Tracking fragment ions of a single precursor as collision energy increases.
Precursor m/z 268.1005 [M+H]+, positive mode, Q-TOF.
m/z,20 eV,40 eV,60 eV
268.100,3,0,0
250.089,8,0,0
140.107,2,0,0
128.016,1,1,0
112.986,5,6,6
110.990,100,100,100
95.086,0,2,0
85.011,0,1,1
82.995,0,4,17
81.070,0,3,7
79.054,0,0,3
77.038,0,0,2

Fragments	110.990 C5H3OS+, 82.995 C4H3S+
Formula	C13H17NO3S
Name	2-[(1S,2S)-2-(thiophene-2-amido)cyclohexyl]acetic acid
Smiles	O=C(O)CC1CCCCC1NC(=O)c1cccs1
